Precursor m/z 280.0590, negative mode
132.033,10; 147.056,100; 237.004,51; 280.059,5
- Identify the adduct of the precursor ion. [M-H]-
- What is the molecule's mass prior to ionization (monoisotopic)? 281.0657
- So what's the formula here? C12H15N3OS2
- Calc. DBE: 7
- Canonical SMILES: COc1cccc(Nc2nnc(SC(C)C)s2)c1
- Which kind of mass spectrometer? Bruker timsTOF Pro 2
- Energy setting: 20 eV
- Collision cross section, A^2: 168.2
